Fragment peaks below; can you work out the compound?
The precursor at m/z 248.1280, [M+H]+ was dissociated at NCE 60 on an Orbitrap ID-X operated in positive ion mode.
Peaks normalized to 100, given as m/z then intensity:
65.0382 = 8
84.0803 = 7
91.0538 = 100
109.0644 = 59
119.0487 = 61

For [M+H]+ the neutral molecule weighs 248.1280 - 1.0073 = 247.1207.
Formula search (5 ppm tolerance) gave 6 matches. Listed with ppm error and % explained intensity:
C12H19F2NS +0.4 ppm, 49%
C14H17NO3 -0.5 ppm, 100%
C9H18ClN5O +3.0 ppm, 32%
C7H17N7OS -3.3 ppm, 74%
C8H18N5O2P +3.7 ppm, 74%
Annotation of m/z 119.0487 as C8H7O+ requires C14H17NO3; C7H17N7OS cannot supply it.
Record: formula C14H17NO3; mass accuracy -0.5 ppm; RDBE 7; chosen by fragment support.
Here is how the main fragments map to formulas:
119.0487 C8H7O+, loss of C6H11NO2
91.0538 C7H7+, loss of C7H11NO3
84.0803 C5H10N+, loss of C9H8O3; tetrahydropyridinium (piperidine type)
65.0382 C5H5+, loss of C9H13NO3
Substructure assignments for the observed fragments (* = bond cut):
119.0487 *C(=O)c1cccc(C)c1
91.0538 *c1cccc(C)c1
84.0803 *C1CCCCN1*
Identification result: 1-(3-METHYLBENZOYL)PIPERIDINE-2-CARBOXYLIC ACID (C14H17NO3) with SMILES Cc1cccc(C(=O)N2CCCCC2C(=O)O)c1.
